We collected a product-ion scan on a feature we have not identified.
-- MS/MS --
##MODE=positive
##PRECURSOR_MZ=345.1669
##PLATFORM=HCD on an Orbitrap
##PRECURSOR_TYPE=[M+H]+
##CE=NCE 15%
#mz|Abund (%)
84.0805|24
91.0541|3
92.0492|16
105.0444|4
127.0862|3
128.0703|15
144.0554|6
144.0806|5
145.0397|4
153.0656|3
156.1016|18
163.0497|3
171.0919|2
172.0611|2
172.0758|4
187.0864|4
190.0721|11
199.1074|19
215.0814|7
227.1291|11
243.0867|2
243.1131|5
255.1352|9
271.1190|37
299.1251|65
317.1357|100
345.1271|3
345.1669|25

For [M+H]+ the neutral molecule weighs 345.1669 - 1.0073 = 344.1596.
There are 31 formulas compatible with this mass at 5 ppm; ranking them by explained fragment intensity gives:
C16H20N6O3 -0.2 ppm, 100%
C10H21N10O2P +2.8 ppm, 94%
C13H21FN6O4 -3.5 ppm, 84%
C9H26ClN8O2P -2.5 ppm, 80%
C16H28N2O2S2 +1.2 ppm, 79%
Record: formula C16H20N6O3; mass accuracy -0.2 ppm; RDBE 10; chosen by fragment support.
Can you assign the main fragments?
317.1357 C14H17N6O3+, loss of ethylene (C2H4)
299.1251 C14H15N6O2+, loss of ethanol (C2H6O)
255.1352 C13H15N6+, loss of C3H6O3
199.1074 C9H15N2O3+, loss of C7H6N4
190.0721 C8H8N5O+, loss of C8H13NO2
156.1016 C8H14NO2+, loss of C8H7N5O
128.0703 C6H10NO2+, loss of C10H11N5O
92.0492 C6H6N+, loss of C10H15N5O3
84.0805 C5H10N+, loss of C11H11N5O3; tetrahydropyridinium (piperidine type)
Substructure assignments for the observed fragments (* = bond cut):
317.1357 *OC(=O)N1CCC(NC(=O)c2nnn(-c3ccccc3)n2)CC1
299.1251 *C(=O)N1CCC(NC(=O)c2nnn(-c3ccccc3)n2)CC1
199.1074 *C(=O)NC1CCN(C(=O)OCC)CC1
190.0721 *NC(=O)c1nnn(-c2ccccc2)n1
Output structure CCOC(=O)N1CCC(NC(=O)c2nnn(-c3ccccc3)n2)CC1, formula C16H20N6O3.
